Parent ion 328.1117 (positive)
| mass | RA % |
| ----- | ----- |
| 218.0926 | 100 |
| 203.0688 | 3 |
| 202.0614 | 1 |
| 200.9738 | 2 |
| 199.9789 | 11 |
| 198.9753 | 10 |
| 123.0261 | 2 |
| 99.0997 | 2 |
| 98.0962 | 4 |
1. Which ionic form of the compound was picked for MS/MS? [M+H]+
2. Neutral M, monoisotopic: 327.1041
3. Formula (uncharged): C17H17N3O2S
4. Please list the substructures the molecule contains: methoxy, benzene ring, thiophene, pyrimidine
5. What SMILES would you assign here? COc1cc2ncnc(N3CCc4sccc4C3)c2cc1OC
6. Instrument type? Orbitrap ID-X
7. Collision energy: NCE 45%
